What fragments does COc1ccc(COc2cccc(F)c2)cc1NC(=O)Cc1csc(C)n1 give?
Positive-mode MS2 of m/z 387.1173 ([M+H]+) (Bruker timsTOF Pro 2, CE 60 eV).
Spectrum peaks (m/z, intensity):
```text
112.022 / 999 [C5H6NS+]
70.995 / 422
122.060 / 306 [C7H8NO+]
121.052 / 167 [C7H7NO+]
136.076 / 91 [C8H10NO+]
140.017 / 71 [C6H6NOS+]
154.032 / 50
93.058 / 36
202.033 / 34
94.042 / 29 [C6H6O+]
174.038 / 21
158.061 / 21 [C10H8NO+]
```
Ion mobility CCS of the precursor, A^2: 188.9
